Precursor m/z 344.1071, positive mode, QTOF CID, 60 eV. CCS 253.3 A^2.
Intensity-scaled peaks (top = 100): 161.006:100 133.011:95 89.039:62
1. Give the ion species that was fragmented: [M+H]+
2. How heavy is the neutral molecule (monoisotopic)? 343.0991
3. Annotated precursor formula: C17H18N3O3S+
4. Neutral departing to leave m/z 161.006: C8H13N3O2
5. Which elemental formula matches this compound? C17H17N3O3S
6. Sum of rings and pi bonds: 11
7. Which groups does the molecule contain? amide; methoxy; benzene ring; pyrrolidine; thiophene
8. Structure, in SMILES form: COC1CC(c2nnc(C)o2)N(C(=O)c2csc3ccccc23)C1
